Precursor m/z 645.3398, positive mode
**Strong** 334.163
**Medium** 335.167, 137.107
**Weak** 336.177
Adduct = [2M+Na]+
Formula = C17H21N5O
Fragments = 334.163 C17H21N5NaO+; 137.107 C8H13N2+
Smiles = Cc1ccn2cc(C(=O)NCCCn3nc(C)cc3C)nc2c1
Instrument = Bruker timsTOF Pro 2
Collision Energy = 60 eV
Ccs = 265.1
